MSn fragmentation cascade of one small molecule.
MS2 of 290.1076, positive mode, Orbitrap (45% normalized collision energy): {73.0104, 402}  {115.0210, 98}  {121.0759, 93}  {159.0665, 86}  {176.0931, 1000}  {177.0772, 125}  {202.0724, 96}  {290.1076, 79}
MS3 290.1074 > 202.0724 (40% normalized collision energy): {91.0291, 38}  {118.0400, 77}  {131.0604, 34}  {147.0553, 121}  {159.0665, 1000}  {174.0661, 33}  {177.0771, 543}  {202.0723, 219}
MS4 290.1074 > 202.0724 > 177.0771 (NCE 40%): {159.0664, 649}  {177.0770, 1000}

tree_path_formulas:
C13H16N5OS+ -(C4H8S)-> C9H8N5O+
- which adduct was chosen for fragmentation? [M+H]+
- Neutral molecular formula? C13H15N5OS
- SMILES: O=C(CC1CSC1)Nc1cc(-c2n[nH]c(C)n2)ccn1
